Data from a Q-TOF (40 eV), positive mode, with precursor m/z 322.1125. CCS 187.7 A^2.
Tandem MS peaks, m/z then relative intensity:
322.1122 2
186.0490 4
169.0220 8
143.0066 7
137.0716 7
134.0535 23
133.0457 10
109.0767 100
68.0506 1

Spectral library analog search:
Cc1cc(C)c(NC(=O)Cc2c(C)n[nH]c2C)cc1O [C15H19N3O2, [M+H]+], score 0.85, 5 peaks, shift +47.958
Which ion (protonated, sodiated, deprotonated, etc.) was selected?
[M+H]+
Possible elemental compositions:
C12H18F2N3O3P (-0.5 ppm), C16H17ClFN3O (+2.5 ppm), C9H19F3N3O4P (-4.1 ppm), C10H18F3NO7 (+5.3 ppm), C13H21ClFN3OS (-8.0 ppm); 51 CHNOPSFCl formulas within 10 ppm
Based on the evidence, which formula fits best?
C16H17ClFN3O
Precursor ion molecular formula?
C16H18ClFN3O+
What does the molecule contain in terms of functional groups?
amide; benzene ring; pyrazole; aryl fluoride; aryl chloride
SMILES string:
Cc1n[nH]c(C)c1CC(=O)NC1CC1c1ccc(Cl)c(F)c1
